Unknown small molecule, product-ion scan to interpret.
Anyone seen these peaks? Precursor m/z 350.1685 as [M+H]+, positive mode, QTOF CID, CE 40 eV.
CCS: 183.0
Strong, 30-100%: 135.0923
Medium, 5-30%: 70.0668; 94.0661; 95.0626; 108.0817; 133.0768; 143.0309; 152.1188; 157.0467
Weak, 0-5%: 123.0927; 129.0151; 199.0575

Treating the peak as [M+H]+ leaves a neutral of 350.1685 - 1.0073 = 349.1612 Da.
Taking C18H21F2N3O2 from the 52 candidates at 10 ppm (+3.0 ppm error, RDBE 9).
Consistent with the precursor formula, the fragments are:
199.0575 C10H9F2O2+, loss of C8H13N3
157.0467 C8H7F2O+, loss of C10H15N3O
152.1188 C8H14N3+, loss of C10H8F2O2
143.0309 C7H5F2O+, loss of C11H17N3O
129.0151 C6H3F2O+, loss of C12H19N3O
70.0668 C4H8N+, loss of C14H14F2N2O2; pyrrolinium (proline/pyrrolidine immonium)
Product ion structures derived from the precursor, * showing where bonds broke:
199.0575 *C(=O)CCCOc1ccc(F)cc1F
157.0467 *CCOc1ccc(F)cc1F
152.1188 *N1CCCC1c1cnn(C)c1
143.0309 *COc1ccc(F)cc1F
Verdict: Cn1cc(C2CCCN2C(=O)CCCOc2ccc(F)cc2F)cn1 (formula C18H21F2N3O2).
